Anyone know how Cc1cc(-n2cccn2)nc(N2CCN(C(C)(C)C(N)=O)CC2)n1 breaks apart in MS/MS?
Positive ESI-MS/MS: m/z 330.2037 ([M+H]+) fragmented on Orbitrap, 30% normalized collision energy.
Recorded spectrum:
strong (>30%): 202.109 [C10H12N5+] 285.183 [C15H21N6+]
medium (5-30%): 228.125 [C12H14N5+] 259.167 [C13H19N6+] 330.204 [C16H24N7O+]
weak (<5%): 84.081 [C5H10N+] 110.096 [C7H12N+] 129.102 [C6H13N2O+] 176.093 [C8H10N5+] 245.151 [C12H17N6+]
